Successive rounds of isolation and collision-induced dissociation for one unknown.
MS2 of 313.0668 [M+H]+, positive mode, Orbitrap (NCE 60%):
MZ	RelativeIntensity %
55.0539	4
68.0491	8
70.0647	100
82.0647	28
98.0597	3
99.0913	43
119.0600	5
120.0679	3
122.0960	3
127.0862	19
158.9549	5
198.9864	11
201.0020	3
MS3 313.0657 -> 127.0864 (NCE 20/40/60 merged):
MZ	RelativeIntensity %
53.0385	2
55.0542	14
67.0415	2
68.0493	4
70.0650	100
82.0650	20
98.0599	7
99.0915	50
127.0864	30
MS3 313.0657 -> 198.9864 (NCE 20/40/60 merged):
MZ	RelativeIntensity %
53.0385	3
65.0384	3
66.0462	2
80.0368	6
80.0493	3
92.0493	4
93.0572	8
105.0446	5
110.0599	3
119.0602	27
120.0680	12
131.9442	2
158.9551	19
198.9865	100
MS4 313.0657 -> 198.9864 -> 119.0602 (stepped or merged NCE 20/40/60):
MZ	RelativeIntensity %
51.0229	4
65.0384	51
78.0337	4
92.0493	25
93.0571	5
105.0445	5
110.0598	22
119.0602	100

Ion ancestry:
C12H18BrN4O+ -(C6H7BrN2)-> C6H11N2O+
C12H18BrN4O+ -(C5H10N2O)-> C7H8BrN2+ -(BrH)-> C7H7N2+
FORMULA	C12H17BrN4O
SMILES	O=C1NCCCC1N1CC(Cn2cc(Br)cn2)C1
